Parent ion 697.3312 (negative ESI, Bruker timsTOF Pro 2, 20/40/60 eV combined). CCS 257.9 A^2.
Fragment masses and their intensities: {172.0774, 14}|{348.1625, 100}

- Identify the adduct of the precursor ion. [2M-H]-
- What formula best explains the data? C19H24FNO4
- Best-matching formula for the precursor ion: C38H47F2N2O8-
- double_bond_equivalents: 8
- Predicted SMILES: O=C(O)C(CNC(=O)C1(Cc2ccccc2F)CC1)C1CCOCC1
